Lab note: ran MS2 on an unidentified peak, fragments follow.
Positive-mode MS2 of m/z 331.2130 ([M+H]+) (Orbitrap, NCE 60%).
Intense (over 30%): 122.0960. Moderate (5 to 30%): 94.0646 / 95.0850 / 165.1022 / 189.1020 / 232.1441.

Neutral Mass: 330.2056
Formula: C18H26N4O2
Rdbe: 8
Smiles: C1(CNC(=O)CN2CC3CCCC3(c3nnc(C4CC4)o3)C2)CC1
